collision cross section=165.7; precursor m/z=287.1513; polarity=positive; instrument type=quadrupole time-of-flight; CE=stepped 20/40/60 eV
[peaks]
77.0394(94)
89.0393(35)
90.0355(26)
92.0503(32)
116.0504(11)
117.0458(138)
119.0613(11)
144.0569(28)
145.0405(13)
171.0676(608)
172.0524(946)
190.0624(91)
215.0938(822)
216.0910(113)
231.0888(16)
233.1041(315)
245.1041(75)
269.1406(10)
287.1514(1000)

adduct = [M+H]+
precursor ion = C15H19N4O2+
formula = C15H18N4O2
rdbe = 9
name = 5-methyl-4-(1-phenyl-1H-1,2,4-triazole-3-carbonyl)-1,4-oxazepane
smiles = CC1CCOCCN1C(=O)c1ncn(-c2ccccc2)n1
